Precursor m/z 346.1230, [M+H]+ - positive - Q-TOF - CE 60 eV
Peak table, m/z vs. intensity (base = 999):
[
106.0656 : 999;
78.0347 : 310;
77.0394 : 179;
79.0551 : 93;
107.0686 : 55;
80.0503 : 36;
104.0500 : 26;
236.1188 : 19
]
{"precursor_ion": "C17H20N3O3S+", "diagnostic_ions": "77.0394 = phenyl", "formula": "C17H19N3O3S", "smiles": "CCc1cccnc1C(=O)Nc1cccc(N2CCCS2(=O)=O)c1"}
